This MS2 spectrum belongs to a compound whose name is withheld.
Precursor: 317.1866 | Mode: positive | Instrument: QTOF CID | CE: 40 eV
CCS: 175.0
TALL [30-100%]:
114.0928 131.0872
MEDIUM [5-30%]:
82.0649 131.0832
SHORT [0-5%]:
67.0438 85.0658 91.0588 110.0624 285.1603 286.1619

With [M+H]+ as the ion type, we get M = 317.1866 - 1.0073 = 316.1793.
Candidate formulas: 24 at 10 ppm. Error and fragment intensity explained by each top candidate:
C15H25FN2O4 -1.6 ppm, 98%
C18H24N2O3 +2.0 ppm, 97%
C12H25N6O2P +5.3 ppm, 98%
C11H21FN8O2 +6.9 ppm, 98%
C15H28N2O3S -8.7 ppm, 99%
Fragment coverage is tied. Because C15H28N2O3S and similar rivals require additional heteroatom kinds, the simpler C18H24N2O3 is chosen (+2.0 ppm; RDBE 8).
Top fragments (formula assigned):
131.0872 C10H11+, loss of C8H14N2O3
131.0832 C5H11N2O2+, loss of C13H14O
114.0928 C6H12NO+, loss of C12H13NO2
85.0658 C5H9O+, loss of C13H16N2O2
82.0649 C5H8N+, loss of C13H17NO3
Explained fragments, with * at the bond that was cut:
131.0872 *Cc1ccc2c(c1)CCC2
114.0928 *N1CCCC1(*)COC
It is 1-[2-(2,3-dihydro-1H-inden-5-yl)acetyl]-2-(methoxymethyl)pyrrolidine-2-carboxamide, C18H24N2O3; SMILES string c1cc(CC(=O)N2CCCC2(COC)C(N)=O)cc2c1CCC2.
